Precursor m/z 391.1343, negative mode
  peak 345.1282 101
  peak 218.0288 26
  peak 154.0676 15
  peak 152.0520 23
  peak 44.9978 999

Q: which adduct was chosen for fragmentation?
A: [M+HCOO]-
Q: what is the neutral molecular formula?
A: C15H23FN2O4S
Q: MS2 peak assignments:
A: 345.1282 C15H22FN2O4S-
Q: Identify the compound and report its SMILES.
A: CCOC1CCCN(S(=O)(=O)c2cc(F)ccc2NCCO)C1
Q: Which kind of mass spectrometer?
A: Orbitrap ID-X
Q: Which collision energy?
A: stepped or merged NCE 15/20/60
